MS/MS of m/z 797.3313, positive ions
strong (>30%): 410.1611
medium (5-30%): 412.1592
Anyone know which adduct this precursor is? [2M+Na]+
Predicted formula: C21H26ClN3O2
Instrument: Bruker timsTOF Pro 2
Collision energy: 40 eV
Collision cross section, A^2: 275.8
